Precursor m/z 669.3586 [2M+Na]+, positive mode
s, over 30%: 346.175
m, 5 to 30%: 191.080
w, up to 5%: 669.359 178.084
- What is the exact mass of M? 323.1845
- State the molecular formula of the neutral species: C16H25N3O4
- Compute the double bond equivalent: 6
- Any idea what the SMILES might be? C(CC(=O)O)N(C(=O)c1cc(C(C)C)n(C)n1)C1CCOCC1
- Any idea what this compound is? 3-{1-[1-methyl-5-(propan-2-yl)-1H-pyrazol-3-yl]-N-(oxan-4-yl)formamido}propanoic acid
- Instrument: Bruker timsTOF Pro 2
- Collision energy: stepped 20/40/60 eV
- CCS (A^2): 259.5
